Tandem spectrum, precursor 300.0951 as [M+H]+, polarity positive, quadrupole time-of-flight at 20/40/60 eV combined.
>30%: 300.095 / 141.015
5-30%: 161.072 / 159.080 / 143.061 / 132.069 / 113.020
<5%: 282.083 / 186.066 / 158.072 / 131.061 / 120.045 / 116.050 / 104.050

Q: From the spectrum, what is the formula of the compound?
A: C16H11F2N3O
Q: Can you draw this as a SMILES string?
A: O=C(Nc1cccc(-c2ncc[nH]2)c1)c1cccc(F)c1F
Q: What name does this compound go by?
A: 2,3-difluoro-N-[3-(1H-imidazol-2-yl)phenyl]benzamide
